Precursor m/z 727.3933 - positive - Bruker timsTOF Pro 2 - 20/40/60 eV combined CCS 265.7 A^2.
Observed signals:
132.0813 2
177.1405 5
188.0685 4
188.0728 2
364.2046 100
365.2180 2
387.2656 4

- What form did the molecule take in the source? [2M+H]+
- Give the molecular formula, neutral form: C22H25N3O2
- Candidate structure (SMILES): O=C1CCc2ccccc2N1CC(=O)N1CCCCCC1c1ccncc1
